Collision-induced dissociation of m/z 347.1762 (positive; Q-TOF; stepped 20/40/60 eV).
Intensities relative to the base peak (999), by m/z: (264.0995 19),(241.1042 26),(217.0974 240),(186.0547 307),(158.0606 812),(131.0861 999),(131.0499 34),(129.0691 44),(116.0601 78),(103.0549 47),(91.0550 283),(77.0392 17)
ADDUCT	[M+H]+
NEUTRAL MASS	346.1681
FORMULA	C22H22N2O2
PRECURSOR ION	C22H23N2O2+
RDBE	13
SMILES	C=C1c2ccccc2C(=O)N1CC(=O)N(C)C1CCCc2ccccc21
